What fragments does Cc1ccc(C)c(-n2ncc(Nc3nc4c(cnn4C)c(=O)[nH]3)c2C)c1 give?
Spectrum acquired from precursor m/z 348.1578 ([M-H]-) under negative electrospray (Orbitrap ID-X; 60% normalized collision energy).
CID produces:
41.014 (30), 41.998 (7), 79.030 (8), 121.051 (12), 122.036 (4), 163.062 (18), 164.057 (100), 171.092 (10), 183.079 (30), 184.088 (5), 198.104 (6)
